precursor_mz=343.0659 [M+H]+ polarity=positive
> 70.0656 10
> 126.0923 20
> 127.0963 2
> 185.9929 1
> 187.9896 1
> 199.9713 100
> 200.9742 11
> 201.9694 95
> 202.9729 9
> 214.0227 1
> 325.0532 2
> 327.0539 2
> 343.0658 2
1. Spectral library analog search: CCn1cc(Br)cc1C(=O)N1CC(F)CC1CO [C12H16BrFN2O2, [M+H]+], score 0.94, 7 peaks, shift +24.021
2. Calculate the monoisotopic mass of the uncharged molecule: 342.0579
3. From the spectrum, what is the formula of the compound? C14H19BrN2O3
4. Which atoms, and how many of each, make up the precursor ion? C14H20BrN2O3+
5. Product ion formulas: 199.9713 C7H7BrNO+, 126.0923 C7H12NO+, 70.0656 C4H8N+
6. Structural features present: carboxylic acid; amide; aryl bromide
7. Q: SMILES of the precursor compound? CCn1cc(Br)cc1C(=O)N(CC(C)C(=O)O)C1CC1
8. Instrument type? Bruker timsTOF Pro 2
9. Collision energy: 20 eV
10. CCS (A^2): 168.8
